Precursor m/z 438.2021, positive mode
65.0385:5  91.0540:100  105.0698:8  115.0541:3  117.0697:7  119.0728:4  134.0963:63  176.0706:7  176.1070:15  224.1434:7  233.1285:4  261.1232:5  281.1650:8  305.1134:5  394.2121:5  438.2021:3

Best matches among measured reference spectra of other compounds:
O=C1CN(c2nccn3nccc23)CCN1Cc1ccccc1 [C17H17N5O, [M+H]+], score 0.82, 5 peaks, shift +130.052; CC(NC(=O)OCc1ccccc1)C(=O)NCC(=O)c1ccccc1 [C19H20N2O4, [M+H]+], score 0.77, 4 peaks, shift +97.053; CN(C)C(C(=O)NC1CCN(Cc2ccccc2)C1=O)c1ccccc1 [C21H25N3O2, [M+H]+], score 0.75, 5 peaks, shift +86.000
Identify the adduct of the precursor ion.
[M+H]+
Formulas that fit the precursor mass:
C24H27N3O5 (-0.6 ppm), C12H27F4N9O2S (+0.8 ppm), C30H25F2N (-1.6 ppm), C17H24FN9O4 (+3.0 ppm), C16H34ClF2N3O4S (+4.9 ppm); 69 CHNOPSFCl formulas within 5 ppm
Elemental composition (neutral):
C24H27N3O5
Structure, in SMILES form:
O=C(NCC(=O)N1CCc2ccccc2C1)C1CC(O)CN1C(=O)OCc1ccccc1
MS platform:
Orbitrap ID-X, MSn scans merged into one pseudo-MS2
Collision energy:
merged NCE 15/20/40/60
